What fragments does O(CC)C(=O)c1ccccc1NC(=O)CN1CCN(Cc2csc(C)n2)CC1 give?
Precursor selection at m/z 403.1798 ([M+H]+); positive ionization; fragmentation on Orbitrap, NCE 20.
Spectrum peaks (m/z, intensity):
strong: m/z 210.1059 [C10H16N3S+] / 403.1796 [C20H27N4O3S+]
medium: m/z 98.0837 [C5H10N2+]
